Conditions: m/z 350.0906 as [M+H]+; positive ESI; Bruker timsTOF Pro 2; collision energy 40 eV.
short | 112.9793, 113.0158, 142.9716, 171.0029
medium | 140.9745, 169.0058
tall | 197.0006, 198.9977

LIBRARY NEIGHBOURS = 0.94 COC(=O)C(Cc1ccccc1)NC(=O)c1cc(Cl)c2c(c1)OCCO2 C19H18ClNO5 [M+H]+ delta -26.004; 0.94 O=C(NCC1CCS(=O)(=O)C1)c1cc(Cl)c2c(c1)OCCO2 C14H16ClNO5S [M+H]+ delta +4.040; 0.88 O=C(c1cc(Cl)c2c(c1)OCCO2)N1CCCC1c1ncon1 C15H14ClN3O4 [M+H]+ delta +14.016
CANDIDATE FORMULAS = C16H16ClN3O4 (+1.1 ppm), C22H11N3O2 (-5.2 ppm), C9H13ClFN9O3 (+5.5 ppm), C12H12ClN9O2 (+8.8 ppm); 98 CHNOPSFCl formulas within 10 ppm
FORMULA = C16H16ClN3O4
FRAGMENTS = 197.0006 C9H6ClO3+, 169.0058 C8H6ClO2+, 140.9745 C6H2ClO2+
NAME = 3-[1-(8-chloro-2,3-dihydro-1,4-benzodioxine-6-carbonyl)pyrrolidin-2-yl]-5-methyl-1,2,4-oxadiazole
SMILES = Cc1nc(C2CCCN2C(=O)c2cc(Cl)c3c(c2)OCCO3)no1
